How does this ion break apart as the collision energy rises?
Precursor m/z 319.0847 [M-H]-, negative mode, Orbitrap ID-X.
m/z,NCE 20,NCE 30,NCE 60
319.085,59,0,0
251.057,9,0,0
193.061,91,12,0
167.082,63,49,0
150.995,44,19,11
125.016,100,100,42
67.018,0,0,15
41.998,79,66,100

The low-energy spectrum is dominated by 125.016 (C7H6Cl-), the high-energy spectrum by 41.998 (CNO-).
{"fragments": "193.061 C9H9N2O3-; 167.082 C8H11N2O2-; 150.995 C8H4ClO-; 125.016 C7H6Cl-; 67.018 C4H3O-; 41.998 CNO-", "formula": "C16H17ClN2O3", "smiles": "O=C(Cc1ccc(Cl)cc1)NCCCNC(=O)c1ccco1", "name": "N-(3-{[(4-chlorophenyl)acetyl]amino}propyl)furan-2-carboxamide"}
